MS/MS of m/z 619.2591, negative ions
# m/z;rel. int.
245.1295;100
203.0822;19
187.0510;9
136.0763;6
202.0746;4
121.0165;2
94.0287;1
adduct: [2M-H]-
formula: C15H19FN2O4
smiles: CC(C)Oc1ccc(C(=O)N2CC(F)CC2CC(=O)O)cn1
instrument: Bruker timsTOF Pro 2
collision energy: 60 eV
ccs: 252.6
